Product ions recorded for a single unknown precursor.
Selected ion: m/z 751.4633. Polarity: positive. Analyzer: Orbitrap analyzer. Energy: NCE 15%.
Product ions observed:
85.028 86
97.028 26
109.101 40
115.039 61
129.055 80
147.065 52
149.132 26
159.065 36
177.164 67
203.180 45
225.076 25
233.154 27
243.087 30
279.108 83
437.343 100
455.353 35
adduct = [M+H]+
formula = C41H66O12
smiles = C1(O)C(O)COC(OC2CCC3(C)C(CCC4(C)C3CCC3C5C(C(=C)C)CCC5(C(=O)O)CCC34C)C2(C)CO)C1OC1OC(C)C(O)C(O)C1O
name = Pulchinenoside A
